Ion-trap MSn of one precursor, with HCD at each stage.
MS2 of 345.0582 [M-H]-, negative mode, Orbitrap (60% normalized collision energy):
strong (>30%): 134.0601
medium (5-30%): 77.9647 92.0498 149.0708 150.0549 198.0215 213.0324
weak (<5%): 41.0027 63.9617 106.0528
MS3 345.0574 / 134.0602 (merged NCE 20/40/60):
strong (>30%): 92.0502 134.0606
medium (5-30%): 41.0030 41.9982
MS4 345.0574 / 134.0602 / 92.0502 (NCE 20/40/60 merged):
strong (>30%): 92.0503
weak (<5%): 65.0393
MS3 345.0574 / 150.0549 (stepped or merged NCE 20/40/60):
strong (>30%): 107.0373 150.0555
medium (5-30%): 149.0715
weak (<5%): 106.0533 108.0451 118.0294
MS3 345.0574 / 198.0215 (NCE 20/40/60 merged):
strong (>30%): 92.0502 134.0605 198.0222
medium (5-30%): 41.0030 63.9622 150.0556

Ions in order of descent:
C13H17N2O5S2-, minus C5H9NO4S2 gives C8H8NO-, minus C2H2O gives C6H6N-
C13H17N2O5S2-, minus C5H9NO2S gives C8H8NO3S-
FORMULA	C13H18N2O5S2
SMILES	S(=O)(=O)(NC(CCSC)C(=O)O)c1ccc(NC(C)=O)cc1
